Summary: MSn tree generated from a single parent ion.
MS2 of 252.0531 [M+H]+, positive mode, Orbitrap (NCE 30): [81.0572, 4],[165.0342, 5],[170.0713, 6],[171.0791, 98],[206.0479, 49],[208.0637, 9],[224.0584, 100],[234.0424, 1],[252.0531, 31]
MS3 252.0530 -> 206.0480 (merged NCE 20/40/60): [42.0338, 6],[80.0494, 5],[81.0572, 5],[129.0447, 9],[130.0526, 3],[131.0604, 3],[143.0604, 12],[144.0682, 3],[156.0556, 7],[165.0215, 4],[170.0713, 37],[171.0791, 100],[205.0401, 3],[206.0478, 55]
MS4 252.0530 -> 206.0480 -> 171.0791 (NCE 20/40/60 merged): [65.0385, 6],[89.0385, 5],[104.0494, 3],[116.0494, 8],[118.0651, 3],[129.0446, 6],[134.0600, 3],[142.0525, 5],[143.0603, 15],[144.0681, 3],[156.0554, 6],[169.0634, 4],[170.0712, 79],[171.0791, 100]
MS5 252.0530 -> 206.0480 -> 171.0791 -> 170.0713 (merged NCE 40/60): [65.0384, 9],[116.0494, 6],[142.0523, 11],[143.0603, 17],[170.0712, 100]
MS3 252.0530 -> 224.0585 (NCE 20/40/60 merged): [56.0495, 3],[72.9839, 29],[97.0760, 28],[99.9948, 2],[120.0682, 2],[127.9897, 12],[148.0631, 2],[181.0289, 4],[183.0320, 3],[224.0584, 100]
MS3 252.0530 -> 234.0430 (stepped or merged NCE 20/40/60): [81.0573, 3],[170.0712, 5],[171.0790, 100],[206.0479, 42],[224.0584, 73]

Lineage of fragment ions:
C11H11ClN3O2+ -(CH2O2)-> C10H9ClN3+ -(Cl)-> C10H9N3+ -(H)-> C10H8N3+
C11H11ClN3O2+ -(CO)-> C10H11ClN3O+
C11H11ClN3O2+ -(H2O)-> C11H9ClN3O+
Formula: C11H10ClN3O2
Smiles: n1c(-n2nc(C)cc2C)ccc(Cl)c1C(=O)O
